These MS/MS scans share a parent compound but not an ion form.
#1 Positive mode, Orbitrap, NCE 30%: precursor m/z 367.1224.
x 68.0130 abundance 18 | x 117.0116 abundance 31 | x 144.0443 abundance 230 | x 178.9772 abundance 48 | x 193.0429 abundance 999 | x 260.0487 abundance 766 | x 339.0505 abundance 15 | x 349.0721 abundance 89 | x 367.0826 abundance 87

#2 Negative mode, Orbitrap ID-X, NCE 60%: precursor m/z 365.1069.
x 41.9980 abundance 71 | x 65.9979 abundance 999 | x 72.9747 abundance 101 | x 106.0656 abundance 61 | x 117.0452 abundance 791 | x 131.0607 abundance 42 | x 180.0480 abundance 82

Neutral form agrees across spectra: 366.1151 from 367.1224 as [M+H]+, 366.1142 from 365.1069 as [M-H]-.
Formula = C19H18N4O2S
Fragments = from the [M-H]- precursor, 180.0480 C9H10NOS-, 106.0656 C7H8N-, 72.9747 C2HOS-, 41.9980 CNO-
Smiles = c1(C)ccc(NC(=O)CSc2nc(=O)cc(N)n2-c2ccccc2)cc1
Name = 2-[(6-amino-4-oxo-1-phenyl-1,4-dihydro-2-pyrimidinyl)thio]-N-(4-methylphenyl)acetamide
